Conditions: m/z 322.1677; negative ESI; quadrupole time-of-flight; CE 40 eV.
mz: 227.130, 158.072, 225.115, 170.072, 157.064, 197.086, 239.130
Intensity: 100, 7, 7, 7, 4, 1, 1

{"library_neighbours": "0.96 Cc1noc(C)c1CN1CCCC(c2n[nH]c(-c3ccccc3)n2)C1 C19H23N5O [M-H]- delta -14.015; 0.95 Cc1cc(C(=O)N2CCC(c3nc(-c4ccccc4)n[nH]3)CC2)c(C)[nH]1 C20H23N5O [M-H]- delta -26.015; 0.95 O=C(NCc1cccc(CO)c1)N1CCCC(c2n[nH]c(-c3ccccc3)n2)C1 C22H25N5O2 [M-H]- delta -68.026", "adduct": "[M-H]-", "formula": "C18H21N5O", "precursor_ion": "C18H20N5O-", "smiles": "Cc1nocc1CN1CCCC(c2n[nH]c(-c3ccccc3)n2)C1"}
